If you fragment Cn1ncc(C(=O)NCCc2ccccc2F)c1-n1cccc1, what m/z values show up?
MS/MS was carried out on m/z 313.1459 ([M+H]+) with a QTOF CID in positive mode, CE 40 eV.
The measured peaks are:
92.050 ... 3
119.061 ... 7
146.072 ... 3 "C8H8N3+"
174.067 ... 100 "C9H8N3O+"
Collision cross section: 249.7
